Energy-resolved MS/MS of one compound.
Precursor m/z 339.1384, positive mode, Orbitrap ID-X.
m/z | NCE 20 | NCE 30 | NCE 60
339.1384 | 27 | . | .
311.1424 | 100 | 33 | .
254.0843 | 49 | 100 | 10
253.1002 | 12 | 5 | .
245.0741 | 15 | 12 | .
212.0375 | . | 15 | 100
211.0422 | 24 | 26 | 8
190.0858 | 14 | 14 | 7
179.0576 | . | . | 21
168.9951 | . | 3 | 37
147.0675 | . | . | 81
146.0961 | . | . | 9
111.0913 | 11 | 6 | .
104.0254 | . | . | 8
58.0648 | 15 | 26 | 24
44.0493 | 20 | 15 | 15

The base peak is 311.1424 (C15H23N2O3S+) when the collision energy is low and 212.0375 (C9H10NO3S+) when it is high.
- Precursor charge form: [M+H]+
- Fragment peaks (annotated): 311.1424 C15H23N2O3S+, 254.0843 C12H16NO3S+, 253.1002 C12H17N2O2S+, 212.0375 C9H10NO3S+, 211.0422 C10H11O3S+, 190.0858 C11H12NO2+, 168.9951 C7H5O3S+, 147.0675 C9H9NO+
- Formula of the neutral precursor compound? C16H22N2O4S
- Predicted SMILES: CC(C)S(=O)(=O)c1cccc(C(=O)N2CCNC(=O)C2(C)C)c1
